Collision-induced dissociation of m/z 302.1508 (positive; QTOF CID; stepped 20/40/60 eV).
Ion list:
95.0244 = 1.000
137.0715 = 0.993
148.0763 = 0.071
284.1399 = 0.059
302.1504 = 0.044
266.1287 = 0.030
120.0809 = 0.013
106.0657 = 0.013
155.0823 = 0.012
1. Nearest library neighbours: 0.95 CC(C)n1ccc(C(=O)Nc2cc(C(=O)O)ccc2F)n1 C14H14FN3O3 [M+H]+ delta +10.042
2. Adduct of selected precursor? [M+H]+
3. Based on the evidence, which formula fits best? C16H19N3O3
4. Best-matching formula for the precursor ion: C16H20N3O3+
5. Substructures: carboxylic acid; amide; benzene ring; pyrazole
6. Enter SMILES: CC(C)n1ccc(C(=O)Nc2cccc(CCC(=O)O)c2)n1
